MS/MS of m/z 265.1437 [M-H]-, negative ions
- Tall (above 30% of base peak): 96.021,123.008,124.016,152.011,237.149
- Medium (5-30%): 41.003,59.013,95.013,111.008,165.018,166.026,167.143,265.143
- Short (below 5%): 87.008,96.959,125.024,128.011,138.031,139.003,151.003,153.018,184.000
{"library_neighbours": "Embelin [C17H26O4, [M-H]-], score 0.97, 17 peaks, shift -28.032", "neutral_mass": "266.1518", "formula": "C15H22O4", "groups": "ketone; long alkyl chain", "name": "Homoembelin", "smiles": "CCCCCCCCCC1=C(O)C(=O)C=C(O)C1=O", "instrument": "Orbitrap ID-X", "collision_energy": "NCE 60"}
